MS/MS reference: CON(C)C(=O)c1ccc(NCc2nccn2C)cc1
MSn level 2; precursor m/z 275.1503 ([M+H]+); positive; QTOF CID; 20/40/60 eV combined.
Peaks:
strong (>30%): 214.097
medium (5-30%): 117.058 185.096 170.074 83.060 172.089 171.088 186.101 170.084 166.060 95.061 98.097 145.073 144.068 180.111 105.059
weak (<5%): 104.048 130.067 155.061
Ion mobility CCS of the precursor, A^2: 233.5
